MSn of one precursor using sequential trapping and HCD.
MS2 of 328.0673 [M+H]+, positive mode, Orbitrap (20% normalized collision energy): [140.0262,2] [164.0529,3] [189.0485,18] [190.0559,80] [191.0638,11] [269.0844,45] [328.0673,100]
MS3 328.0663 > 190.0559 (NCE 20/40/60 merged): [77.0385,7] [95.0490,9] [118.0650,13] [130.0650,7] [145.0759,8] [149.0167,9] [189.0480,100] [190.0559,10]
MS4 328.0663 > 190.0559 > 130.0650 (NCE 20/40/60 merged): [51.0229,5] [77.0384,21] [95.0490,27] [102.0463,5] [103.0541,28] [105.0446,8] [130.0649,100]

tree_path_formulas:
C17H15ClN3S+ -(C7H5ClN)-> C10H10N2S+
Chemical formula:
C17H14ClN3S
Canonical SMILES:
Cc1csc(=NN=Cc2ccccc2Cl)n1-c1ccccc1
